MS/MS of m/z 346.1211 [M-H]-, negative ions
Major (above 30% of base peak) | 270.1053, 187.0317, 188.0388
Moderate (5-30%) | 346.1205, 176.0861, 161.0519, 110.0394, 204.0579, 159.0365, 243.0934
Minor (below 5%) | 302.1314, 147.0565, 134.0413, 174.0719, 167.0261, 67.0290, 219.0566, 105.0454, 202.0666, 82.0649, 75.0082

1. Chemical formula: C17H18FN3O4
2. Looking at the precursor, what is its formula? C17H17FN3O4-
3. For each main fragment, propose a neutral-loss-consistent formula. 302.1314 C16H17FN3O2-, 270.1053 C15H13FN3O-, 243.0934 C14H12FN2O-, 204.0579 C10H7FN3O-, 187.0317 C10H4FN2O-, 161.0519 C9H6FN2-, 159.0365 C9H4FN2-
4. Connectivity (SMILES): COCC1(C(=O)O)CCCN1C(=O)c1cncn1-c1ccc(F)cc1
5. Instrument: Bruker timsTOF Pro 2
6. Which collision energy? 20/40/60 eV combined
7. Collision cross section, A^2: 188.9
